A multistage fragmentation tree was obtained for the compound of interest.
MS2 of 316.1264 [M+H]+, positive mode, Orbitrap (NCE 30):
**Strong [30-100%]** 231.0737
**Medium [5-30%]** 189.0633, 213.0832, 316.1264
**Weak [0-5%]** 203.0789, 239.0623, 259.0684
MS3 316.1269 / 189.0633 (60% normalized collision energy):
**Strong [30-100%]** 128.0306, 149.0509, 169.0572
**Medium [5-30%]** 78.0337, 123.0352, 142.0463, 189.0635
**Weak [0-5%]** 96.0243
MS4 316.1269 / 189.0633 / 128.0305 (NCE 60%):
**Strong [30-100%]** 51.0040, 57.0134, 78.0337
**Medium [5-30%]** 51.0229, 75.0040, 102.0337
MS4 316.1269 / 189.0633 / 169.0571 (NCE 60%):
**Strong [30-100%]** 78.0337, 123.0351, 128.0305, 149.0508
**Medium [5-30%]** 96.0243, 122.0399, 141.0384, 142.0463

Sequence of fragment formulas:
C14H17F3N3O2+, minus C6H9NO2 gives C8H8F3N2+, minus C2H4FN gives C6H4F2N+
C14H17F3N3O2+, minus C6H9NO2 gives C8H8F3N2+, minus FH gives C8H7F2N2+
{"formula": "C14H16F3N3O2", "smiles": "O=C(NC1CC1)C1CN(c2ncccc2C(F)(F)F)CCO1", "name": "N-cyclopropyl-4-[3-(trifluoromethyl)pyridin-2-yl]morpholine-2-carboxamide"}
